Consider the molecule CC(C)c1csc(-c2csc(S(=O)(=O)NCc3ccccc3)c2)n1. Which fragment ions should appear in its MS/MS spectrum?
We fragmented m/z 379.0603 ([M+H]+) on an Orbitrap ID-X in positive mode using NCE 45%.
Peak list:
strong (>30%): 91.054 [C7H7+] 210.041 [C10H12NS2+] 379.060 [C17H19N2O2S3+]
medium (5-30%): 194.009 [C9H8NS2+] 208.025 [C10H10NS2+] 209.033 [C10H11NS2+] 271.987 [C10H10NO2S3+]
weak (<5%): 152.053 181.001 195.017 [C9H9NS2+] 224.044 226.036 [C10H12NOS2+]
